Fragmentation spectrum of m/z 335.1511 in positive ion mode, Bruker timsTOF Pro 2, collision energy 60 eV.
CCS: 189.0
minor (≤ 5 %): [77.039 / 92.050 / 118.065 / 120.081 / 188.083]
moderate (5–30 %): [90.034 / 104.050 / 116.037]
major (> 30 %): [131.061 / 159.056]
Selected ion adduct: [M+H]+. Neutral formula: C19H18N4O2. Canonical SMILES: Cn1cnc2cc(C(=O)N3CCN(c4ccccc4)C(=O)C3)ccc21.
